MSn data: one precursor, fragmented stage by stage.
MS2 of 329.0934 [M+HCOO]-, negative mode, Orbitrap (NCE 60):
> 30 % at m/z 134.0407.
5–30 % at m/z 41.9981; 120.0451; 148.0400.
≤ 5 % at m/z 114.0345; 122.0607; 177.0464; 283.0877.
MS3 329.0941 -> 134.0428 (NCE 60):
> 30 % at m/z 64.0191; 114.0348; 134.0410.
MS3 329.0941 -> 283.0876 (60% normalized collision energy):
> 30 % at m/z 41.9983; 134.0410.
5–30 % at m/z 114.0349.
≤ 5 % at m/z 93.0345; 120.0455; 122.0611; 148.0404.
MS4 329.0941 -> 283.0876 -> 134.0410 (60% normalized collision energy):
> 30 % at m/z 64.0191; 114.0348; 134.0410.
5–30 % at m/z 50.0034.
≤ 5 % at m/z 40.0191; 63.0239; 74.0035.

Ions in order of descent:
C17H14FN2O4- -(CH2O2)-> C16H12FN2O2- -(C8H7NO2)-> C8H5FN-
Assigned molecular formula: C16H13FN2O2. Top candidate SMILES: O=C(NCc1cccc(O)c1)c1cc2cc(F)ccc2[nH]1.
